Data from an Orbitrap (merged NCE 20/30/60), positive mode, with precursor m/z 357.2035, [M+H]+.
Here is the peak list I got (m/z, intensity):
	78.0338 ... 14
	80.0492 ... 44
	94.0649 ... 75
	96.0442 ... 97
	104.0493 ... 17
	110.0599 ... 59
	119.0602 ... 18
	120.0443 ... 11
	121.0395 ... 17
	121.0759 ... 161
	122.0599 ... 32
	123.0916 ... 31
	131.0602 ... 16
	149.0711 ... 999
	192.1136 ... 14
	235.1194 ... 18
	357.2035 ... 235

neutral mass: 356.1961
precursor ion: C18H25N6O2+
fragments: 149.0711 C8H9N2O+, 123.0916 C7H11N2+, 121.0759 C7H9N2+, 110.0599 C6H8NO+, 96.0442 C5H6NO+, 94.0649 C6H8N+, 80.0492 C5H6N+
formula: C18H24N6O2
rdbe: 10
groups: amide; aniline nitrogen; pyridine
smiles: CN(C)c1ncccc1C(=O)NCC1CCC(c2nc(C3CC3)n[nH]2)O1
